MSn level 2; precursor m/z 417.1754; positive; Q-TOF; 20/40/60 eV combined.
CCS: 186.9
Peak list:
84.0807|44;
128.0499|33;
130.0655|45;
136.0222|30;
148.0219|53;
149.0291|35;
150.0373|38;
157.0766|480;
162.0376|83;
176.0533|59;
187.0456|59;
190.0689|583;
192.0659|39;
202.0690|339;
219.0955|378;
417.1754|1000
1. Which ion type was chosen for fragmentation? [M+H]+
2. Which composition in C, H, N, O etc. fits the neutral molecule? C24H24N4OS
3. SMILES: O=C(CCc1cnn(-c2ccccc2)c1)N1CCCC(c2nc3ccccc3s2)C1
